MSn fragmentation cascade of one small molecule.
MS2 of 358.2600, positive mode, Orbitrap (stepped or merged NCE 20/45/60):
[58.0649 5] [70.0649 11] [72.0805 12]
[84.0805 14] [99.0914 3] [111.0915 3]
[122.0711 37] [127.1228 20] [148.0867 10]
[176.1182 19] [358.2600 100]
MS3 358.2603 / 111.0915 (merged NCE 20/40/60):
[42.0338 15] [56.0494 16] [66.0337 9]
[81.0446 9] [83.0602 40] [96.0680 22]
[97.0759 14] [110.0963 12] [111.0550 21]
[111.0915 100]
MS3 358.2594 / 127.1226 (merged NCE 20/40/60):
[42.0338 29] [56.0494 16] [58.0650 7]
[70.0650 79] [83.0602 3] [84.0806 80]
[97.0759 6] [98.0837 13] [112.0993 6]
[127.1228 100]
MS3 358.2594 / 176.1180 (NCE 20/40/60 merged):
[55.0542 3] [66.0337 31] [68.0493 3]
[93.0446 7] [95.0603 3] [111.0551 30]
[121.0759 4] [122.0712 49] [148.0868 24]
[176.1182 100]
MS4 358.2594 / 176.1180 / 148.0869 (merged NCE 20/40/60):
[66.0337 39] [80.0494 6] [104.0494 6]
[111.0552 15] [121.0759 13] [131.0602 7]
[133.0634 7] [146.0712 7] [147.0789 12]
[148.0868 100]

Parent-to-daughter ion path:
C20H32N5O+, minus C14H21N3O gives C6H11N2+
C20H32N5O+, minus C13H17N3O gives C7H15N2+
C20H32N5O+, minus C10H18N2O gives C10H14N3+, minus C2H4 gives C8H10N3+
Precursor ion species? [M+H]+
Top-ranked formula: C20H31N5O
What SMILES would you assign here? CCN1CCN(CC#CCOC2CCN(c3cncc(C)n3)CC2)CC1
Which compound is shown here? 2-(4-{[4-(4-ethylpiperazin-1-yl)but-2-yn-1-yl]oxy}piperidin-1-yl)-6-methylpyrazine
